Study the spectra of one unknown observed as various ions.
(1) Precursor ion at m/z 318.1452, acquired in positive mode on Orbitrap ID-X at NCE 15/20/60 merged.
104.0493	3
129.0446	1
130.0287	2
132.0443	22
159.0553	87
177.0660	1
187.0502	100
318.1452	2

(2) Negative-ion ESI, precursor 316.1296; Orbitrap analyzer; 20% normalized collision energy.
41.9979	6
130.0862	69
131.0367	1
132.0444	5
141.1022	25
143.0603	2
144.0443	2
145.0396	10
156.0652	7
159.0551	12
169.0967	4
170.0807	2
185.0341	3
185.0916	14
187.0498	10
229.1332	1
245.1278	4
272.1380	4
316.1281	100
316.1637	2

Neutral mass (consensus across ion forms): 317.1379 from 318.1452 as [M+H]+; 317.1369 from 316.1296 as [M-H]-
Candidate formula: C16H19N3O4
Peak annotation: from the [M+H]+ precursor, 187.0502 C10H7N2O2+, 159.0553 C9H7N2O+
Please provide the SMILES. CC(C)CC(NC(=O)Cn1ncc2ccccc2c1=O)C(=O)O
